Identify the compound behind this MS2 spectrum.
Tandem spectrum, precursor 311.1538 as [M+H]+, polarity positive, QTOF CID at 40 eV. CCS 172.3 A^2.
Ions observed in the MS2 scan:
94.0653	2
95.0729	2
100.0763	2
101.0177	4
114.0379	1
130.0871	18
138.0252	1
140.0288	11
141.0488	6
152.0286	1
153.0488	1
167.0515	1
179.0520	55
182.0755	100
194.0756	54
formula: C14H22N4O2S
groups: alcohol; tertiary amine; morpholine; imidazole
smiles: C1CN(Cc2c(C(C)C)nc3sc(C)nn23)C(CO)CO1
